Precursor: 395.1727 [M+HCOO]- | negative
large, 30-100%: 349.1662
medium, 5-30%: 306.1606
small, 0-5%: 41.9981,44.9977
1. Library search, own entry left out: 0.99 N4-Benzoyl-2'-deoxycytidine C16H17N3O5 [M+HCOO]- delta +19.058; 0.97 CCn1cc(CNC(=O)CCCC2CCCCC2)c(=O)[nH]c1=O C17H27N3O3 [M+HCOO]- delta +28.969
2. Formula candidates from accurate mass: C11H24FN8O2P (+0.3 ppm), C20H22N4O2 (+0.6 ppm), C15H22F4N4O (+4.3 ppm), C19H26O6 (+4.5 ppm), C19H27ClN2O2 (-4.6 ppm); 23 CHNOPSFCl formulas within 5 ppm
3. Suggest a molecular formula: C20H22N4O2
4. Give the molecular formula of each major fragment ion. 349.1662 C20H21N4O2-; 306.1606 C19H20N3O-
5. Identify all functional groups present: amide, urea, benzene ring, indole
6. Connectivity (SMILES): c12ccccc1c(CC(NC(N)=O)C(=O)NC(C)c1ccccc1)c[nH]2
7. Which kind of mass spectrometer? Orbitrap ID-X
8. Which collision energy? NCE 15%
